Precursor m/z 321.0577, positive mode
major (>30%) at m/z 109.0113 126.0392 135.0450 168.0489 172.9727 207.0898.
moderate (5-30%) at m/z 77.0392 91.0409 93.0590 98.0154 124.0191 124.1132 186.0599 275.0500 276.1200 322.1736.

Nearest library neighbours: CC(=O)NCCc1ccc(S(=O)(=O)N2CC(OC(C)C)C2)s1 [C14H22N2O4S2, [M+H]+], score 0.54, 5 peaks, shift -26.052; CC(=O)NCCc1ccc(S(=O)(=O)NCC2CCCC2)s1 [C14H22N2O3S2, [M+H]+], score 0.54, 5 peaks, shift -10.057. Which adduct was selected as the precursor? [M+H]+. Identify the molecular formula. C11H16N2O5S2. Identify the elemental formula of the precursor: C11H17N2O5S2+. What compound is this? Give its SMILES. CC(=O)NCCc1ccc(S(=O)(=O)NC(C)C(=O)O)s1. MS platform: Bruker timsTOF Pro 2. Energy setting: stepped 20/40/60 eV. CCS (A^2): 174.1.
